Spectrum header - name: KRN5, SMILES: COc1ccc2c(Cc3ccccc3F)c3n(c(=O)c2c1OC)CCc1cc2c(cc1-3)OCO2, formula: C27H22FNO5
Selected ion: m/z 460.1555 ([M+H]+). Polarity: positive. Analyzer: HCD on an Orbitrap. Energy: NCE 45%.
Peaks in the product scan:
430.1086/100 C25H17FNO5+; 445.1321/55 C26H20FNO5+; 119.0851/12; 416.1298/9 C25H19FNO4+; 460.1550/8 C27H23FNO5+; 336.0862/7 C19H14NO5+; 427.1218/6 C26H18FNO4+; 402.1141/4 C24H17FNO4+;
46.0650/4; 444.1262/3 C26H19FNO5+; 318.0771/3; 332.0910/3 C20H14NO4+; 321.0625/3 C18H11NO5+
